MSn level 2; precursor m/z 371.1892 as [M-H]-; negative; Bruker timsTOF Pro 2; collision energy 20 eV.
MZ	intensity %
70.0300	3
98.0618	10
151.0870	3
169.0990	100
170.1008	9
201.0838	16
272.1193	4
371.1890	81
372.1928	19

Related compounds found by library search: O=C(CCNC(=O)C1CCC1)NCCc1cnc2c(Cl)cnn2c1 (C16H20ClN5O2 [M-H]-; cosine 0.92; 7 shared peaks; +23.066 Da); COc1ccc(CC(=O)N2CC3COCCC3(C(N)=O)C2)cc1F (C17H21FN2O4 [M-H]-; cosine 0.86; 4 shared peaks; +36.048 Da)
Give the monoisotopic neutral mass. 372.1962
Which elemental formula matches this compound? C20H25FN4O2
Fragmentation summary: 201.0838 C12H10FN2-; 169.0990 C8H13N2O2-; 98.0618 C5H8NO-
Suggested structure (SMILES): Cc1c(C(C)NC(=O)CCNC(=O)C2CC2C)cnn1-c1ccc(F)cc1
